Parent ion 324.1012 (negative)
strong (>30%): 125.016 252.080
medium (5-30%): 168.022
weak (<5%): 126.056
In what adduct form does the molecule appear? [M-H]-
Molecule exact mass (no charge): 325.1081
Possible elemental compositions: C16H20ClNO4 (+1.2 ppm), C17H21ClFNS (+5.4 ppm), C12H16ClN7O2 (+9.5 ppm); 56 CHNOPSFCl formulas within 10 ppm
Give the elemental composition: C16H20ClNO4
Fragment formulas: 252.080 C13H15ClNO2-; 168.022 C8H7ClNO-; 125.016 C7H6Cl-
Propose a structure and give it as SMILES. Cc1c(Cl)cccc1C(=O)N(CCC(=O)O)CC1CCCO1
Instrument: Bruker timsTOF Pro 2
Collision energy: 40 eV
CCS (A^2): 178.6
